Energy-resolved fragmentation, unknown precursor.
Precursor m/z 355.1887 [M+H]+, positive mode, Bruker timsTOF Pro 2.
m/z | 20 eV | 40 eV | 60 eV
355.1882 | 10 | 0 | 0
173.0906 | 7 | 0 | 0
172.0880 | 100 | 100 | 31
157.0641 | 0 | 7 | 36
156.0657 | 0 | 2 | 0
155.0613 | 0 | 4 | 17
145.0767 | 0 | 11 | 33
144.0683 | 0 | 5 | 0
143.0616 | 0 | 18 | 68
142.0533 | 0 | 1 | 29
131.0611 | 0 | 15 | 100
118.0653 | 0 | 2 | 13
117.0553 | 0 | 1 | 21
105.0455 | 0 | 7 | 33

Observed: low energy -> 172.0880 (C10H10N3+) base peak; high energy -> 131.0611 (C8H7N2+) base peak.
Elemental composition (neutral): C18H22N6O2
Connectivity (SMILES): Cc1noc(C2CN(Cc3cn(C)nc3-c3cccnc3)CC(C)O2)n1
